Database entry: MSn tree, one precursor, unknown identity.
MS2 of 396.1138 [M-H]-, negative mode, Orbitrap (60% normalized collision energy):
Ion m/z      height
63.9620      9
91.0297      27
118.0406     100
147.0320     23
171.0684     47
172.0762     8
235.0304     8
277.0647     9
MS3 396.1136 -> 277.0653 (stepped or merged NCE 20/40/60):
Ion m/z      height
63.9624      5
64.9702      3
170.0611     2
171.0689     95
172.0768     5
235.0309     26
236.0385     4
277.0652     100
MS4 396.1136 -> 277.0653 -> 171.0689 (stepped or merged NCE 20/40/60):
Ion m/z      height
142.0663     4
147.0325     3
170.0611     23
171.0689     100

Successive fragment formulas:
C19H18N5O3S- -(C6H5N3)-> C13H13N2O3S- -(C2H4NO2S)-> C11H9NO-
Formula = C19H19N5O3S
Smiles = CC(NS(=O)(=O)c1cc2c3c(c1)CC(=O)N3CCC2)c1nnc2ccccn12
